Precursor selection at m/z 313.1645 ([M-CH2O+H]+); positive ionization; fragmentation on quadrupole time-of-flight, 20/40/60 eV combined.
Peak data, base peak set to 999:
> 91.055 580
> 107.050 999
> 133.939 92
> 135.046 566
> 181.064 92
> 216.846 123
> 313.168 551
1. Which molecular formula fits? C18H22N4O3
2. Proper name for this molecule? 4-methoxy-N-{[(2S,4S)-4-methoxy-1-(pyrimidin-4-yl)pyrrolidin-2-yl]methyl}benzamide
3. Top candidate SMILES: COc1ccc(C(=O)NCC2CC(OC)CN2c2ccncn2)cc1
